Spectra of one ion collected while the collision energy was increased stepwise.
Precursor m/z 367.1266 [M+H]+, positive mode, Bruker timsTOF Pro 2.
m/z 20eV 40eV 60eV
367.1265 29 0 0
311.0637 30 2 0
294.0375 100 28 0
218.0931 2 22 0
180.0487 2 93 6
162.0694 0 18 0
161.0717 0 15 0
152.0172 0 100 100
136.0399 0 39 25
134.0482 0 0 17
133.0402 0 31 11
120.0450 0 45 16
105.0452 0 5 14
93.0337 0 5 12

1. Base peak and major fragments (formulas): 311.0637 C12H15N4O2S2+; 294.0375 C12H12N3O2S2+; 120.0450 C7H6NO+; 93.0337 C6H5O+
2. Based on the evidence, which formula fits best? C16H22N4O2S2
3. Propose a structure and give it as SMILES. CCOc1ccccc1Nc1nnc(SCC(=O)NC(C)(C)C)s1
4. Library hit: N-tert-butyl-2-({5-[(2-ethoxyphenyl)amino]-1,3,4-thiadiazol-2-yl}sulfanyl)acetamide
